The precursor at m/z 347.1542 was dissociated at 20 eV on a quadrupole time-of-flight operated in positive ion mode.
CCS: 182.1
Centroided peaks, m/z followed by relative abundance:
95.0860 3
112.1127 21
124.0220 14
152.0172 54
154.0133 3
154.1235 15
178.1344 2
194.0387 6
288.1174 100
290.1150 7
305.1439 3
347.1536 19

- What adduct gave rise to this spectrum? [M+H]+
- Exact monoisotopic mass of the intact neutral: 346.1463
- Molecular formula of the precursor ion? C17H23N4O2S+
- Peak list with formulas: 288.1174 C15H18N3OS+; 154.1235 C9H16NO+; 112.1127 C7H14N+
- m/z 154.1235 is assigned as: C9H16NO+
- what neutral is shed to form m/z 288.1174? C2H5NO
- Neutral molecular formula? C17H22N4O2S
- Rings/DBs: 9
- Substructures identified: amide, thiazole
- Proposed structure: CC(=O)NC1(c2noc(-c3scnc3C3CC3)n2)CCCCCC1
